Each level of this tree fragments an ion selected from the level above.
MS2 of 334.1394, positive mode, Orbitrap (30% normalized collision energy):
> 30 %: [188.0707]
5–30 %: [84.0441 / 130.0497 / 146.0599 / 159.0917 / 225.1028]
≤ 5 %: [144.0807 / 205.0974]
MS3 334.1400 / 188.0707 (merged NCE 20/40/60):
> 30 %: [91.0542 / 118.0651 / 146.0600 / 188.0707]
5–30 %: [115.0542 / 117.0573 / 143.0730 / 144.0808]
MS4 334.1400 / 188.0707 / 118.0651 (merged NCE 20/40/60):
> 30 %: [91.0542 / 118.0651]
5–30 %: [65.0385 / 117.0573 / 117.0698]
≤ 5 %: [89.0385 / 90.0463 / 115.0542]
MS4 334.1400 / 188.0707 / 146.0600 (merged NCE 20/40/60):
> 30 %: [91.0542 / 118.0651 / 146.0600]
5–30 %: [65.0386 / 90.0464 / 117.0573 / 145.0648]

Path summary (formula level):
C16H20N3O5+, minus C5H10N2O3 gives C11H10NO2+, minus C3H2O2 gives C8H8N+
C16H20N3O5+, minus C5H10N2O3 gives C11H10NO2+, minus C2H2O gives C9H8NO+
- Which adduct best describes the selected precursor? [M+H]+
- What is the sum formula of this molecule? C16H19N3O5
- Propose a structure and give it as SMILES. NC(CCC(=O)NC(Cc1c[nH]c2ccccc12)C(=O)O)C(=O)O
- Compound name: Bestim
